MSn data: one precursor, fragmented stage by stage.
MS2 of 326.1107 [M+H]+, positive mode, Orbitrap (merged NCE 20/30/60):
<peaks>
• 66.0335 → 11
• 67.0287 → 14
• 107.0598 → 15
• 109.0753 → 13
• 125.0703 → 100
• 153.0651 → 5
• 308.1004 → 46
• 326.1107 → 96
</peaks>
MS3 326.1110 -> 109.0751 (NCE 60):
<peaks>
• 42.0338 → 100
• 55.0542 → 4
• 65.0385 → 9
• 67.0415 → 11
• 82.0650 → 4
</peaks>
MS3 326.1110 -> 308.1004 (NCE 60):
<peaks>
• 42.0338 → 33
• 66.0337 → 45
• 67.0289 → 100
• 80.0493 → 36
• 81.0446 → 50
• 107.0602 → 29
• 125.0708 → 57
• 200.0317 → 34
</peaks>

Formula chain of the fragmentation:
C15H15F3N3O2+ -(C9H6F3NO2)-> C6H9N2+
C15H15F3N3O2+ -(H2O)-> C15H13F3N3O+
Candidate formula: C15H14F3N3O2. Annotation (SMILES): COc1ccc(C(F)(F)F)cc1NC(=O)c1nc(C)cc(C)n1.
